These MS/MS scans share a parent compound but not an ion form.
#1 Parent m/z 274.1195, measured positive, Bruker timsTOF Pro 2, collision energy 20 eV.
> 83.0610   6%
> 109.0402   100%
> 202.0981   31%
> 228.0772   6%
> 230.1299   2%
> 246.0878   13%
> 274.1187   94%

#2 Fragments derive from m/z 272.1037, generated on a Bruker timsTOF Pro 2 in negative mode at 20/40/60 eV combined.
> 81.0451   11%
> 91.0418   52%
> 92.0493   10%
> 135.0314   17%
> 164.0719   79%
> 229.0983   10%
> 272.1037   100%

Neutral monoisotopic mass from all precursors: 273.1122 from 274.1195 as [M+H]+, 273.1110 from 272.1037 as [M-H]-.
State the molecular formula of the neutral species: C14H15N3O3
Main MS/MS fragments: from the [M-H]- precursor, 164.0719 C9H10NO2-, 135.0314 C7H5NO2-, 92.0493 C6H6N-, 81.0451 C4H5N2-
Elucidated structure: CCOC(=O)c1ccc(NC(=O)c2cnn(C)c2)cc1
